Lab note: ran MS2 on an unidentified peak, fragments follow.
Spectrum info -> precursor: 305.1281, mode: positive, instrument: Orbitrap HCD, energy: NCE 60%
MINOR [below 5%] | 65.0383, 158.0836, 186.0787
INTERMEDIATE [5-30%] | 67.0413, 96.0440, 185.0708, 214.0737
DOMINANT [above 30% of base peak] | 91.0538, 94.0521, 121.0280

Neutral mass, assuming [M+H]+: 305.1281 - 1.0073 = 304.1208 Da.
Exam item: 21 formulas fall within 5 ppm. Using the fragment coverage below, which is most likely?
C9H14F2N8O2 +0.1 ppm, 100%
C19H16N2O2 -1.2 ppm, 100%
C10H18FN6O2P -1.5 ppm, 100%
C16H17FN2O3 -4.9 ppm, 100%
Equal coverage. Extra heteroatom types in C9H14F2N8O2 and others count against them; C19H16N2O2 stands (-1.2 ppm, RDBE 13).
Main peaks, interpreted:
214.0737 C12H10N2O2+, loss of C7H7
186.0787 C11H10N2O+, loss of C8H7O
185.0708 C11H9N2O+, loss of C8H8O
121.0280 C7H5O2+, loss of C12H12N2
94.0521 C5H6N2+, loss of C14H11O2
91.0538 C7H7+, loss of C12H10N2O2; benzyl/tropylium
The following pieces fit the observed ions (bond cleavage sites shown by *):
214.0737 *Oc1ccc(C(=O)Nc2cccnc2)cc1
121.0280 *Oc1ccc(C(*)=O)cc1
94.0521 *Nc1cccnc1
91.0538 *Cc1ccccc1
Everything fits O=C(Nc1cccnc1)c1ccc(OCc2ccccc2)cc1, a C19H16N2O2 molecule.
